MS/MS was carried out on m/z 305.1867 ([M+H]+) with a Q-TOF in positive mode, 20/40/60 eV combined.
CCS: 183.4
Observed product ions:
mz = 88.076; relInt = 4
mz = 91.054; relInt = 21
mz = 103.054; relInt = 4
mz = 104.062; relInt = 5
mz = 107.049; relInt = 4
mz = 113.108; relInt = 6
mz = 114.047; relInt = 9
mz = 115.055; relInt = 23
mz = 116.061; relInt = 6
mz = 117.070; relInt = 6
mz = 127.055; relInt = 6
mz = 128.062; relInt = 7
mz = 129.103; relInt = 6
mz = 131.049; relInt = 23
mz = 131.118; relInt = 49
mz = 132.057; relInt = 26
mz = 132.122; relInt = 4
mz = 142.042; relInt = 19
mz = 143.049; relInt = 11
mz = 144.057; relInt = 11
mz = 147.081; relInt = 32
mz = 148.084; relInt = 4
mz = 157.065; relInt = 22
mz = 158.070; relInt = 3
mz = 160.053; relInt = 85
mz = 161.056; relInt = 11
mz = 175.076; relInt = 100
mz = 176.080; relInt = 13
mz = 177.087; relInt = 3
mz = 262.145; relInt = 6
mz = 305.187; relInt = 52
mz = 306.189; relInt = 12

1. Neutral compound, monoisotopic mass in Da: 304.1787
2. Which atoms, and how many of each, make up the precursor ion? C17H25N2O3+
3. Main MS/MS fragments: 175.076 C11H11O2+; 160.053 C10H8O2+; 131.118 C6H15N2O+
4. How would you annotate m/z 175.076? C11H11O2+
5. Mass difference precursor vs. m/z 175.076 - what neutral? C6H14N2O
6. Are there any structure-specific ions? 91.054 = benzyl/tropylium
7. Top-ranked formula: C17H24N2O3
8. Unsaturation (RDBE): 7
9. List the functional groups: amide; alcohol; methoxy; tertiary amine; benzene ring; piperazine
10. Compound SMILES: COc1ccc(C2CC2C(=O)N2CCN(CCO)CC2)cc1
